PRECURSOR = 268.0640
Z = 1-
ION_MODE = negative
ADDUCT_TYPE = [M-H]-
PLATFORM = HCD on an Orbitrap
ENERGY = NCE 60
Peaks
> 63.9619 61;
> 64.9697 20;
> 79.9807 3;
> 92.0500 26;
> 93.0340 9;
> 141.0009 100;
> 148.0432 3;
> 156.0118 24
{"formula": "C12H15NO4S", "smiles": "O=C(O)C1CCN(S(=O)(=O)c2ccccc2)CC1"}
